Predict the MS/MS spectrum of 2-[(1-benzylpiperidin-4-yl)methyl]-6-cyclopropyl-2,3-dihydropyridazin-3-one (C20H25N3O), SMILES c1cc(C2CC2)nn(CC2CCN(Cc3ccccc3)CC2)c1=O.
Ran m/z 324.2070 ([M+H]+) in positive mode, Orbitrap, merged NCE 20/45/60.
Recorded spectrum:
abundant (over 30%): m/z 91.0539 [C7H7+]; 188.1433 [C13H18N+]; 324.2067 [C20H26N3O+]
less abundant (5 to 30%): m/z 96.0805 [C6H10N+]
